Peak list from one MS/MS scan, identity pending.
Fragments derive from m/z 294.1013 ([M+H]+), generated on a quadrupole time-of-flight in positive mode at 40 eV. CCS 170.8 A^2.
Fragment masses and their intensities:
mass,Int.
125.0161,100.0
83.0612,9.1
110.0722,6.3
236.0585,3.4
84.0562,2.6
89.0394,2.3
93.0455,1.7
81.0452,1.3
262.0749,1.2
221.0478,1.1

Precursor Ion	C14H17ClN3O2+
Formula	C14H16ClN3O2
Name	2-(2-chlorophenyl)-N-[1-(2-methoxyethyl)-1H-pyrazol-4-yl]acetamide
Smiles	COCCn1cc(NC(=O)Cc2ccccc2Cl)cn1
